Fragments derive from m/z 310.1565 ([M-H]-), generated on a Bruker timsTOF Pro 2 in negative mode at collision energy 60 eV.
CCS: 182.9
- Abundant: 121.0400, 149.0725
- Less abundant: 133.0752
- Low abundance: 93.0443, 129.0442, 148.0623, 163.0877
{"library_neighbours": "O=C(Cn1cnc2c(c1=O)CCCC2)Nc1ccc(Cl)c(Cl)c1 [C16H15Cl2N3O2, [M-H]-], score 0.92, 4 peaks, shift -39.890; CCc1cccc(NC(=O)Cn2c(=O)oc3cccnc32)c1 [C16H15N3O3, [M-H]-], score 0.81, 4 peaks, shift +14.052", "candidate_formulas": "C11H21N9S (-0.9 ppm), C18H21N3O2 (+1.3 ppm), C13H21F4N3O (+5.5 ppm), C16H20F3N3 (+9.1 ppm); 26 CHNOPSFCl formulas within 10 ppm", "formula": "C18H21N3O2", "groups": "amide, benzene ring, pyrimidine", "smiles": "n1(CC(=O)Nc2cc(C)ccc2C)cnc2c(c1=O)CCCC2"}
